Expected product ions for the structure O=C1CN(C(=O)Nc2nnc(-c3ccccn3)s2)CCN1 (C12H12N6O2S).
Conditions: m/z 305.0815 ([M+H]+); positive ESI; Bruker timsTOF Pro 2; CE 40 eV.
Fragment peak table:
99.0555 <89> 103.0296 <22> 104.0370 <33> 105.0455 <71> 122.0080 <43>
147.0393 <40> 162.0123 <26> 179.0416 <29> 205.0184 <999>
